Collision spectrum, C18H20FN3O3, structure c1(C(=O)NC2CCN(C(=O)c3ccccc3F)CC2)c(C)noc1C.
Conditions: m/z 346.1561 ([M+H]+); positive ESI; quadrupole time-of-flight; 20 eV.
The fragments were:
- large [30-100%]: 123.025 [C7H4FO+] / 124.040 / 346.157 [C18H21FN3O3+]
- medium [5-30%]: 205.114 [C12H14FN2+] / 206.099 [C12H13FNO+] / 223.125 [C12H16FN2O+]
- small [0-5%]: 82.029 / 84.082 [C5H10N+] / 249.104 [C13H14FN2O2+]
